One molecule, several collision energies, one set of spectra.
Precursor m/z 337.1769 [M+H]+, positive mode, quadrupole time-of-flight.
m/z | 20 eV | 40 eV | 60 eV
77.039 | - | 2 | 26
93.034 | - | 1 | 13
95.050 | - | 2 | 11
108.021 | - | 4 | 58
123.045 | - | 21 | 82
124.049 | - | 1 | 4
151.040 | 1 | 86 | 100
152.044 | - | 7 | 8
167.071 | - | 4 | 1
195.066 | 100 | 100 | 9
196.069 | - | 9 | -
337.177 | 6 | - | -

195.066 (C10H11O4+) is most intense at low collision energy but is overtaken by 151.040 (C8H7O3+) at high collision energy.
{"fragments": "195.066 C10H11O4+; 151.040 C8H7O3+; 123.045 C7H7O2+; 95.050 C6H7O+; 93.034 C6H5O+; 77.039 C6H5+", "formula": "C17H24N2O5", "smiles": "COc1ccc(C(=O)N2CCN3CCOCC3C2)cc1OCCO", "name": "2-(2-methoxy-5-{octahydropyrazino[2,1-c][1,4]oxazine-8-carbonyl}phenoxy)ethan-1-ol"}
